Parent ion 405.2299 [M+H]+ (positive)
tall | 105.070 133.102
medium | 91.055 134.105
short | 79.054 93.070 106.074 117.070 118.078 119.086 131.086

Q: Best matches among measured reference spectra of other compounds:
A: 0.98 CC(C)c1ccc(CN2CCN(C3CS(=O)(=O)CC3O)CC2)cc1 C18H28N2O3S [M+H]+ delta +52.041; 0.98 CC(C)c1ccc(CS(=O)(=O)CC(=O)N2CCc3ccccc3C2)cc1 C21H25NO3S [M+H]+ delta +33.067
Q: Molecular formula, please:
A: C24H28N4O2
Q: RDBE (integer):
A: 13
Q: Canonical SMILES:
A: CC(C)c1ccc(Cn2nccc2NC(=O)C(=O)NC(C)(C)c2ccccc2)cc1
Q: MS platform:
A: Bruker timsTOF Pro 2
Q: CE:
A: 40 eV
Q: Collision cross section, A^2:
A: 214.3
